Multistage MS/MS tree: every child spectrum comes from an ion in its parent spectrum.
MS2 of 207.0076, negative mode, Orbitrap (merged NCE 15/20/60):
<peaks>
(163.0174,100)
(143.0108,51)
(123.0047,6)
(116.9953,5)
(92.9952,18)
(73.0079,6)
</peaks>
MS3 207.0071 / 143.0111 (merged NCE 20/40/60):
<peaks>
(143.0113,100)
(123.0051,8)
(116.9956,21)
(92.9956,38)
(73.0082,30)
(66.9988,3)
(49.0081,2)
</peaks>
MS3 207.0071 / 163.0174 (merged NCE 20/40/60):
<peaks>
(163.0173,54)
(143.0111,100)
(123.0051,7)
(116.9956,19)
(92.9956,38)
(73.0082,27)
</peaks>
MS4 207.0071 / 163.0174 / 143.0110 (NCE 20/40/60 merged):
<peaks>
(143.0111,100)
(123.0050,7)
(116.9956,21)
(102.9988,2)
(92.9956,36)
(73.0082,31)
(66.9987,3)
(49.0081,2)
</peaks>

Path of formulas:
C8H3F4O2-, minus CHFO2 gives C7H2F3-
C8H3F4O2-, minus CO2 gives C7H3F4-, minus FH gives C7H2F3-
adduct: [M-H]-
formula: C8H4F4O2
name: 2-Fluoro-6-(trifluoromethyl)benzoic acid
smiles: O=C(O)c1c(F)cccc1C(F)(F)F
